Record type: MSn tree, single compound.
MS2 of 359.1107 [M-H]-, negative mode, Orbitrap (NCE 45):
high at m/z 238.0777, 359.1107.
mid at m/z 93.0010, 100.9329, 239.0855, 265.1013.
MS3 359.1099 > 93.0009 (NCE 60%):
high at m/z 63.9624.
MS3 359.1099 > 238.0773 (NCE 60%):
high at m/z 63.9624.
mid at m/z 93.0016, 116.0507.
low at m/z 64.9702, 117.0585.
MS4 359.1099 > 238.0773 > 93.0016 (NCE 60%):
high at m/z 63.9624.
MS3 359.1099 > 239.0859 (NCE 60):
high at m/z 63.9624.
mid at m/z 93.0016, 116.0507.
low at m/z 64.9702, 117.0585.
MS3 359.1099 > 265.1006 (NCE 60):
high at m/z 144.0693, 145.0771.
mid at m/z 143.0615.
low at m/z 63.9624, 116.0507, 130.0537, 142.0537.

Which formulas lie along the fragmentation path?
C15H23N2O4S2- -(C13H18N2O2S)-> C2H5O2S-
C15H23N2O4S2- -(C4H9O2S)-> C11H14N2O2S- -(C9H9N2)-> C2H5O2S-
C15H23N2O4S2- -(C4H8O2S)-> C11H15N2O2S-
C15H23N2O4S2- -(C2H6O2S)-> C13H17N2O2S-
Q: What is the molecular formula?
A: C15H24N2O4S2
Q: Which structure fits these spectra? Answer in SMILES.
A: CCS(=O)(=O)N1CCc2ccc(NS(=O)(=O)CC(C)C)cc2C1
